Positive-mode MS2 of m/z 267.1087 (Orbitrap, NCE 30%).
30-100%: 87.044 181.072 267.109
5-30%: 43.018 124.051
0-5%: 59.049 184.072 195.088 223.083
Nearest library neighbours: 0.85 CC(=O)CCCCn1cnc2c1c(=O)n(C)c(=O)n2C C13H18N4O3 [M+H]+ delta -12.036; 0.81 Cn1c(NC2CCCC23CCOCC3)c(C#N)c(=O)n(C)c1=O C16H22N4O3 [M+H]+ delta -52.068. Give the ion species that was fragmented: [M+H]+. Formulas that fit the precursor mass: C11H14N4O4 (-0.3 ppm), C11H20ClFN2S (-2.1 ppm), C8H15FN4O5 (-4.6 ppm), C12H15FN4S (+4.8 ppm); 9 CHNOPSFCl formulas within 5 ppm. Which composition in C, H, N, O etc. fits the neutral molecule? C11H14N4O4. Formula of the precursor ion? C11H15N4O4+. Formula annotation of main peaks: 223.083 C9H11N4O3+; 181.072 C7H9N4O2+; 87.044 C4H7O2+; 43.018 C2H3O+. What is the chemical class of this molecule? Organoheterocyclic compounds > Imidazopyrimidines > Purines and purine derivatives. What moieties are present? imidazole; pyrimidine. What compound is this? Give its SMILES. C(C1OCCO1)n1cnc2c1c(=O)n(C)c(=O)n2C. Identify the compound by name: Doxofylline.
